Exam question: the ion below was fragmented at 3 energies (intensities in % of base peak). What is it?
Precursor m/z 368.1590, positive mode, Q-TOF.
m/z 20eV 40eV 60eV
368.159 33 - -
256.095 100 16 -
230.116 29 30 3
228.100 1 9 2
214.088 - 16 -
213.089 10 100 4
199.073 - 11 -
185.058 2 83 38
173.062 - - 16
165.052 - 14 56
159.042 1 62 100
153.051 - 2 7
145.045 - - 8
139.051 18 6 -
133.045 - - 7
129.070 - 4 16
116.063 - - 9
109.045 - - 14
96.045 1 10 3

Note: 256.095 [C13H13F3NO+] is the top peak at low CE, replaced by 159.042 [C8H6F3+] once the energy is high.
Adduct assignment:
[M+H]+
Elemental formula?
C18H20F3N3O2
Report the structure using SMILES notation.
Cc1cc(CNC(=O)N2CCC(c3ccc(C(F)(F)F)cc3)CC2)no1
